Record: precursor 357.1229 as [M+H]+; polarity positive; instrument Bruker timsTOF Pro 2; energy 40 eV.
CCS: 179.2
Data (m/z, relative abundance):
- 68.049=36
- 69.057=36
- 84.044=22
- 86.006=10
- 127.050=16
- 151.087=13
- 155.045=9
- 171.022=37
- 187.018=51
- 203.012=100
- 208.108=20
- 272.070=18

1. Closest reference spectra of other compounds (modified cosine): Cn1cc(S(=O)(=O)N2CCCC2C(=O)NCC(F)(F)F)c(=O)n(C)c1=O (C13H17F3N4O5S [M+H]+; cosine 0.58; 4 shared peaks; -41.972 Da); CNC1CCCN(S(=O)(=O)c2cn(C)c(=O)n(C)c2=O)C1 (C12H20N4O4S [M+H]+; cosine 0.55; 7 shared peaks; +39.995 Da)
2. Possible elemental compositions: C14H20N4O5S (+0.5 ppm), C10H19F2N6O4P (-4.8 ppm), C18H12N8O (+6.2 ppm); 103 CHNOPSFCl formulas within 10 ppm
3. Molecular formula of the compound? C14H20N4O5S
4. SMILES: Cn1cc(S(=O)(=O)N2CCCC2C(=O)NC2CC2)c(=O)n(C)c1=O
